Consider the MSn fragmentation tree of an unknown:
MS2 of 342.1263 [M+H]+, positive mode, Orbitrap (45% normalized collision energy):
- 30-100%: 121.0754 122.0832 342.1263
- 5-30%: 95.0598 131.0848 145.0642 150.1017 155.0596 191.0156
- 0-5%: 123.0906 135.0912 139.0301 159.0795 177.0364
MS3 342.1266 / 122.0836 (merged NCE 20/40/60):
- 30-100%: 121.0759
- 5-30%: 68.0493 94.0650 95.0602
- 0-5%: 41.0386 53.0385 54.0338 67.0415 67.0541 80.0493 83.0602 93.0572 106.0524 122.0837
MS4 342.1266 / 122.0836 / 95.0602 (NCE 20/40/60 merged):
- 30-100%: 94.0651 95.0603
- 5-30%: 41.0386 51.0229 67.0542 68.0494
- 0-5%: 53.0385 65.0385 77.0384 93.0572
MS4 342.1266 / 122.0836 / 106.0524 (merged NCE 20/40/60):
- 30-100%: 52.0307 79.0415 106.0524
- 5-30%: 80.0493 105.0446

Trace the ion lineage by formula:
C18H20N3O2S+, minus C11H10NO2S gives C7H10N2+, minus C2H3 gives C5H7N2+
C18H20N3O2S+, minus C11H10NO2S gives C7H10N2+, minus CH4 gives C6H6N2+
Formula: C18H19N3O2S
Structure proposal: Cc1cnn(CC2CN(S(=O)(=O)c3cccc4ccccc34)C2)c1
